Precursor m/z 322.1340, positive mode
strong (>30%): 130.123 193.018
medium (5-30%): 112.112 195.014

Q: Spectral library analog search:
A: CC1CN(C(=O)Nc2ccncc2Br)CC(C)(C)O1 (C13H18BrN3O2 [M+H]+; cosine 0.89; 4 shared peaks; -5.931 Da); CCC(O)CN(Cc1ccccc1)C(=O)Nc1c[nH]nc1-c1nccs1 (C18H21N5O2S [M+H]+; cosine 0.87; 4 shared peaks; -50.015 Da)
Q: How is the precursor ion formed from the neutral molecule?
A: [M+H]+
Q: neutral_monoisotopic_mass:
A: 321.1259
Q: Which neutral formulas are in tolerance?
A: C14H19N5O2S (+2.4 ppm), C11H17F6N3O (-2.7 ppm), C10H19N5O7 (-5.4 ppm), C18H21ClFNO (-8.9 ppm); 46 CHNOPSFCl formulas within 10 ppm
Q: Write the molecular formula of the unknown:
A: C14H19N5O2S
Q: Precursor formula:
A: C14H20N5O2S+
Q: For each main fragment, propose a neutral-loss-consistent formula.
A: 193.018 C7H5N4OS+; 130.123 C7H16NO+; 112.112 C7H14N+
Q: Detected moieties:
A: alcohol, urea, piperidine, pyrazole, thiazole
Q: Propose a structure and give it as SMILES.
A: c1(NC(=O)N2CCC(O)(CC)CC2)c[nH]nc1-c1nccs1
Q: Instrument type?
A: Bruker timsTOF Pro 2
Q: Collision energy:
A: 20 eV
Q: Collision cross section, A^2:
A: 175.8
